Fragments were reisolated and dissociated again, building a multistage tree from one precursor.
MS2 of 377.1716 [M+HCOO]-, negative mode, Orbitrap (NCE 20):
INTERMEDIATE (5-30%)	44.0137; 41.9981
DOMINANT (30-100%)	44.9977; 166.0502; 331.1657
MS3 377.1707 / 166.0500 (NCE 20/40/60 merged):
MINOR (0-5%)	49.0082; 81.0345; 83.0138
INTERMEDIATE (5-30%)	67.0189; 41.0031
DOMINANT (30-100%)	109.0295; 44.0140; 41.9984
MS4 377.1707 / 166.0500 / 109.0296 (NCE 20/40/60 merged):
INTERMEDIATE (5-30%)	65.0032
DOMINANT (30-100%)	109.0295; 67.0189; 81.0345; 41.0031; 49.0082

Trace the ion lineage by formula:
C19H25N2O6-, minus C11H17NO3 gives C8H8NO3-, minus C2H3NO gives C6H5O2-
Top-ranked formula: C18H24N2O4
In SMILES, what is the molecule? C(CCC)Oc1ccc(NC(=O)NCCC(O)c2ccoc2)cc1
